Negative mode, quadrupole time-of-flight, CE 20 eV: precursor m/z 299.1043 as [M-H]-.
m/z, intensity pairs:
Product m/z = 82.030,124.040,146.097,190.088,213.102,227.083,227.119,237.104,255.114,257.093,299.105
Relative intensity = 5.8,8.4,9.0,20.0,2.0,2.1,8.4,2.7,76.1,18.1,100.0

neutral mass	300.1110
precursor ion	C16H15N2O4-
fragments	257.093 C14H13N2O3-, 255.114 C15H15N2O2-, 227.119 C14H15N2O-, 190.088 C11H12NO2-, 146.097 C10H12N-, 124.040 C6H6NO2-, 82.030 C4H4NO-
formula	C16H16N2O4
groups	carboxylic acid, amide, benzene ring
smiles	Cc1ocnc1C(=O)N1CCC(CC(=O)O)c2ccccc21
